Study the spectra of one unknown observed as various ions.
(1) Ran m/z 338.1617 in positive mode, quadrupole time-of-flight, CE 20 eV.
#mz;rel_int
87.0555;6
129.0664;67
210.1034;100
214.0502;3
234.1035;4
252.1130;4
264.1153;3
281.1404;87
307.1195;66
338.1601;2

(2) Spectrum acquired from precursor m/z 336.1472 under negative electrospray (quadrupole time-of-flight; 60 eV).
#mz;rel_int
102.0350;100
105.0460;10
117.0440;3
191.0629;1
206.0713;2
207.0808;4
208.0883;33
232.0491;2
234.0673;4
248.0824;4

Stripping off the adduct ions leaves 337.1544 from 338.1617 as [M+H]+, 337.1545 from 336.1472 as [M-H]-.
- Best-fit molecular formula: C18H19N5O2
- What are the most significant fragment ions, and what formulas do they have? from the [M+H]+ precursor, 307.1195 C17H15N4O2+, 281.1404 C16H17N4O+, 210.1034 C13H12N3+, 129.0664 C5H9N2O2+, 87.0555 C3H7N2O+
- Proposed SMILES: CNC(=O)NCCC(=O)Nc1ccc(-n2ncc3ccccc32)cc1
